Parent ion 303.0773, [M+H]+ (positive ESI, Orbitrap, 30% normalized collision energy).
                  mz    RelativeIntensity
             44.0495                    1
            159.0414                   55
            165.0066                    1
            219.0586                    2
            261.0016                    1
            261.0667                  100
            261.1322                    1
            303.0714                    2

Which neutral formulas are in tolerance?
C13H13F3N2OS (-0.1 ppm), C7H13ClF2N6O3 (-1.8 ppm), C16H15O4P (-2.6 ppm), C11H20Cl2O5 (+4.1 ppm); 32 CHNOPSFCl formulas within 5 ppm
Molecular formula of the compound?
C13H13F3N2OS
Fragment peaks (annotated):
261.0667 C11H12F3N2S+; 159.0414 C8H6F3+
Functional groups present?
amide, thioether, benzene ring, trifluoromethyl
Annotation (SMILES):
CC(=O)N1CCN=C1SCc1cccc(C(F)(F)F)c1
